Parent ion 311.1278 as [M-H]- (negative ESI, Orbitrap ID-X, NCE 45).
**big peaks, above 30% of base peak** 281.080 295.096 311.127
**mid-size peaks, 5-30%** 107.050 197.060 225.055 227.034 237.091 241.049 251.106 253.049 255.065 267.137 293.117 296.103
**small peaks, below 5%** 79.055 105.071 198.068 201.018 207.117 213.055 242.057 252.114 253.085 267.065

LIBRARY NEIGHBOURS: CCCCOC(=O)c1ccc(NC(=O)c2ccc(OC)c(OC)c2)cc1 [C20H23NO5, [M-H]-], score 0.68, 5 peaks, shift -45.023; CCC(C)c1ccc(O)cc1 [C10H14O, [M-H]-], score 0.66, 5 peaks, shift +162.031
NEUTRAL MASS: 312.1362
CANDIDATE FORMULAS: C17H22F2OS (-2.8 ppm), C19H20O4 (-3.5 ppm), C12H25O7P (+4.1 ppm); 19 CHNOPSFCl formulas within 5 ppm
FORMULA: C19H20O4
CLASS: Coumarins and derivatives / Pyranocoumarins
SMILES: C=CC(C)(C)c1c2c(c(O)c3ccc(=O)oc13)C=CC(C)(C)O2
NAME: nor-Dentatin
MAIN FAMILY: Rutaceae
